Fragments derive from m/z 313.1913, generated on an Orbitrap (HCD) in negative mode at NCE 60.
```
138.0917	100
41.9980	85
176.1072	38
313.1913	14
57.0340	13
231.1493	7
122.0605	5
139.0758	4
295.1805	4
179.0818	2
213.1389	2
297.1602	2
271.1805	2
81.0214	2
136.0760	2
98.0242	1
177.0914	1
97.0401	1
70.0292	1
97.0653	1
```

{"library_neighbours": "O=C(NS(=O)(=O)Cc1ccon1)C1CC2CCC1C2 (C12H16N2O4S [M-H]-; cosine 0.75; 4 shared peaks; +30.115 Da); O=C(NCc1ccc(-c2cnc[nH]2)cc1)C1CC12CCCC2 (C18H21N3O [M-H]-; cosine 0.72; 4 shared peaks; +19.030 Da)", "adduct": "[M-H]-", "formula": "C19H26N2O2", "fragments": "231.1493 C14H19N2O-; 176.1072 C11H14NO-; 138.0917 C8H12NO-; 122.0605 C7H8NO-; 41.9980 CNO-", "diagnostic_ions": "41.9980 = cyanate", "smiles": "CC1(C)CC(=O)C=C(NNC(=O)c2ccc(C(C)(C)C)cc2)C1"}
